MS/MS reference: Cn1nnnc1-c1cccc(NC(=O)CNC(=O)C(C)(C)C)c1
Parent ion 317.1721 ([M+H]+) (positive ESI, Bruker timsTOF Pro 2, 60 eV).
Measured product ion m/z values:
190.0978 4
188.0933 10
176.0937 6
173.0712 4
161.0714 4
159.0561 8
146.0754 24
145.0763 74
134.0728 21
133.0767 100
131.0621 9
130.0533 9
129.0453 7
119.0611 52
118.0527 58
104.0498 15
92.0495 45
90.0340 9
80.0503 9
78.0340 6
Collision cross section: 172.7
